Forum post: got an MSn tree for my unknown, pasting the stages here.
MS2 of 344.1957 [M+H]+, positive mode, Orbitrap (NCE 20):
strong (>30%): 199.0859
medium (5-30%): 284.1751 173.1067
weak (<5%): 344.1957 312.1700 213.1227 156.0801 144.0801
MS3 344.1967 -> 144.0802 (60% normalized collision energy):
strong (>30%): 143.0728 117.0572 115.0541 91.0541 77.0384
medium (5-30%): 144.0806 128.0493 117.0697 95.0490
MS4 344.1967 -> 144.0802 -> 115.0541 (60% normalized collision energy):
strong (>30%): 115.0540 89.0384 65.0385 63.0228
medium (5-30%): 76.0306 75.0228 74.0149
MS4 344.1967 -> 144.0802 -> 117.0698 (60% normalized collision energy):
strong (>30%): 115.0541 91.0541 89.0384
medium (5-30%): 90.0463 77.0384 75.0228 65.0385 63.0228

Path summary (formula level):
C19H26N3O3+ -(C9H16N2O3)-> C10H10N+ -(CH3N)-> C9H7+
C19H26N3O3+ -(C9H16N2O3)-> C10H10N+ -(CHN)-> C9H9+
1. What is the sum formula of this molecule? C19H25N3O3
2. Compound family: Organic acids and derivatives / Carboxylic acids and derivatives
3. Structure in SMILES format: COC(=O)C(CC(C)C)NC(=O)N1CCc2c([nH]c3ccccc23)C1
